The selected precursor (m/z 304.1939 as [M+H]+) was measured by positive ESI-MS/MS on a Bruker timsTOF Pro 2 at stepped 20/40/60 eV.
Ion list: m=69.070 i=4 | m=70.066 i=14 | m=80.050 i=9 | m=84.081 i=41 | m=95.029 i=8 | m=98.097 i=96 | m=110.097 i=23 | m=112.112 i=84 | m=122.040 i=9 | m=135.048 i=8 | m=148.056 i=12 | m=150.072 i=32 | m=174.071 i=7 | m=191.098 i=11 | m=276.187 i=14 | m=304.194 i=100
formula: C16H22FN5
smiles: CC1CC(NCc2cn(-c3ccc(F)cc3)nn2)CCN1C
